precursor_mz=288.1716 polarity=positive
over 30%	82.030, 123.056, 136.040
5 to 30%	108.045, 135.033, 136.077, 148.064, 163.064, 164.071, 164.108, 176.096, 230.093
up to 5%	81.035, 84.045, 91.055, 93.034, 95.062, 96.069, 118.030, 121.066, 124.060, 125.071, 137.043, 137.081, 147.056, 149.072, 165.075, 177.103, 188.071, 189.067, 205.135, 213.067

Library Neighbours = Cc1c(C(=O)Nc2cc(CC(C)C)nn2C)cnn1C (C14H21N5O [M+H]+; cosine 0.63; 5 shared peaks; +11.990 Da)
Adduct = [M+H]+
Formula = C16H21N3O2
Smiles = CCOc1ccc(N(CC)C(=O)c2cn(C)nc2C)cc1
Instrument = Bruker timsTOF Pro 2
Collision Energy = 40 eV
Ccs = 172.1
